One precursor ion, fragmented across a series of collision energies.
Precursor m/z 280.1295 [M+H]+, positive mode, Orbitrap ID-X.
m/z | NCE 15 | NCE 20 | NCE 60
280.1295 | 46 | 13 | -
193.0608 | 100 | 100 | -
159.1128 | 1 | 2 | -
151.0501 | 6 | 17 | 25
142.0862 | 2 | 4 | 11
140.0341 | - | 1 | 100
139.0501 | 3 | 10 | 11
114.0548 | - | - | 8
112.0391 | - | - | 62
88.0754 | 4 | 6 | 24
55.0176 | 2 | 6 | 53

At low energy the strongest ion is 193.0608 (C9H9N2O3+), but at high energy 140.0341 (C6H6NO3+) outgrows it.
fragments: 193.0608 C9H9N2O3+; 151.0501 C7H7N2O2+; 142.0862 C7H12NO2+; 140.0341 C6H6NO3+; 139.0501 C6H7N2O2+; 112.0391 C5H6NO2+; 88.0754 C4H10NO+; 55.0176 C3H3O+
formula: C13H17N3O4
smiles: O=C(NCCC(=O)N1CCOCC1)c1ncccc1O
